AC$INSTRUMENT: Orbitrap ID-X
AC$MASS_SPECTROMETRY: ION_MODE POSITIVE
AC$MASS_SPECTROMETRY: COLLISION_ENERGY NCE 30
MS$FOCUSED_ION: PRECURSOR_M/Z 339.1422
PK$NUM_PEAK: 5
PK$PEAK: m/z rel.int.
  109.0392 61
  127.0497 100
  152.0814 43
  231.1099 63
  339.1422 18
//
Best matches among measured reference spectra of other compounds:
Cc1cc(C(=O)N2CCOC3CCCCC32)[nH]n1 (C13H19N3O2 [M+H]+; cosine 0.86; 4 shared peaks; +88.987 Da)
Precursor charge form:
[M+H]+
Monoisotopic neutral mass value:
338.1354
State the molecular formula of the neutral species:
C16H17F3N4O
Formula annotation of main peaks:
231.1099 C11H14F3N2+, 152.0814 C7H10N3O+, 109.0392 C5H5N2O+
Compound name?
1-(2-methyl-1H-imidazole-4-carbonyl)-4-[3-(trifluoromethyl)phenyl]piperazine
Please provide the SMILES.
Cc1ncc(C(=O)N2CCN(c3cccc(C(F)(F)F)c3)CC2)[nH]1
